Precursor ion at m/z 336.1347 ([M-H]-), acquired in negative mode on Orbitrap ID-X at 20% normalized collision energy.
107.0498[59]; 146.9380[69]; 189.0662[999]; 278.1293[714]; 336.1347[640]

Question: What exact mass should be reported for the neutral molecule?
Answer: 337.1426
Question: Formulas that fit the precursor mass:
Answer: C7H19F4N9S (-0.1 ppm), C15H23F3NO2P (+0.4 ppm), C9H17F2N9O3 (-0.8 ppm), C19H19N3O3 (-2.0 ppm), C12H19N9OS (-4.0 ppm); 25 CHNOPSFCl formulas within 5 ppm
Question: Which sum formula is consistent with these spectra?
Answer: C19H19N3O3
Question: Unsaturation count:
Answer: 12
Question: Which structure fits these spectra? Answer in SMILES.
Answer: N(C(=O)COc1cccc(-c2nnc(CC)o2)c1)c1ccccc1C
